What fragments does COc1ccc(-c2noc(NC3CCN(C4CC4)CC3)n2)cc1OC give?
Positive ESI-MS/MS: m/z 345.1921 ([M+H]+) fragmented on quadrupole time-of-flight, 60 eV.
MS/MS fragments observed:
77.0388 : 0.862 / 82.0651 : 0.307 / 94.0415 : 0.436 / 121.0285 : 0.299 / 122.0363 : 0.420 / 124.1123 : 0.318 / 125.0599 : 0.747 / 177.0661 : 1.000
CCS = 182.7
